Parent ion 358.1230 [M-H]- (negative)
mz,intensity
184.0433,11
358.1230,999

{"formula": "C18H21N3O3S", "smiles": "Cc1cc(S(N)(=O)=O)cc(C(=O)N2CCCC2c2ccncc2)c1C", "name": "3,4-dimethyl-5-[2-(pyridin-4-yl)pyrrolidine-1-carbonyl]benzene-1-sulfonamide", "instrument": "Orbitrap ID-X", "collision_energy": "NCE 20%"}
